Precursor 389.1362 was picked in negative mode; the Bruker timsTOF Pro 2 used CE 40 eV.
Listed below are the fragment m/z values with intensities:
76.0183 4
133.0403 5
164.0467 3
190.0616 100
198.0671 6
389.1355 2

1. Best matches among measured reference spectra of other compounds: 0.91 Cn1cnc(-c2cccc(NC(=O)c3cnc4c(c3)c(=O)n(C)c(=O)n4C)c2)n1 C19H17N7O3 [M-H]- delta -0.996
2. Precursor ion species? [M-H]-
3. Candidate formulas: C18H28FO4PS (+1.2 ppm), C20H18N6O3 (-1.4 ppm), C12H25ClF2N6O2S (+4.7 ppm), C21H24FO4P (+9.9 ppm); 136 CHNOPSFCl formulas within 10 ppm
4. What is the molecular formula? C20H18N6O3
5. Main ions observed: 198.0671 C11H8N3O-; 190.0616 C9H8N3O2-
6. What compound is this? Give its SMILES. c1cc(NC(=O)c2cnc3c(c2)c(=O)n(C)c(=O)n3C)cc(-c2nccn2C)c1
